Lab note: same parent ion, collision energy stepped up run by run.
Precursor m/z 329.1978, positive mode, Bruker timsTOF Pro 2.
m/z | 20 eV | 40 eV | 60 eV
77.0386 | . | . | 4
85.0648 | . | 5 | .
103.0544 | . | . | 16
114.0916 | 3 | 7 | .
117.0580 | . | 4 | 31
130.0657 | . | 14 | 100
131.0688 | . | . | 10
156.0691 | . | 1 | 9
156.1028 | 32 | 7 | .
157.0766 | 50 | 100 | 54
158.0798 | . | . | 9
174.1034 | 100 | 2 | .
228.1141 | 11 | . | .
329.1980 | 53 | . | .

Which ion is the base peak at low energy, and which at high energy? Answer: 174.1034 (C10H12N3+) and 130.0657 (C9H8N+), respectively.
Adduct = [M+H]+
Formula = C18H24N4O2
Smiles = CC(C)(C)C(=O)NCCC(=O)NCc1ccccc1-n1cccn1
